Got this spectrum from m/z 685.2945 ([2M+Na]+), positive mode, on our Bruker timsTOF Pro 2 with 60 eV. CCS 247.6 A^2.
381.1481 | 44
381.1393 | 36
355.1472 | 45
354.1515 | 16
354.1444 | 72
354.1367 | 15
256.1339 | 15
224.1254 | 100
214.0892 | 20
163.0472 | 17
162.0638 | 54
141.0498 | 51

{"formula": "C17H21N3O4", "rdbe": "9", "smiles": "COc1cccc(C(C)(CC(=O)O)NC(=O)C(C)n2cccn2)c1"}
